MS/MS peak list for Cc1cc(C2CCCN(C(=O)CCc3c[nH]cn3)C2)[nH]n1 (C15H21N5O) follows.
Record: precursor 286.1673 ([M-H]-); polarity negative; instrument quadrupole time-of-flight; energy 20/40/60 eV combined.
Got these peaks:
95.062 20
107.061 2
120.057 5
121.041 32
135.093 4
138.068 21
162.104 5
164.120 100
286.167 54
Ion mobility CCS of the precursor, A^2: 167.3
